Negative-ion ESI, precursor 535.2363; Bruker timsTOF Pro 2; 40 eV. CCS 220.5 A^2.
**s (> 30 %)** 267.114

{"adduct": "[2M-H]-", "formula": "C16H16N2O2", "precursor_ion": "C32H31N4O4-"}
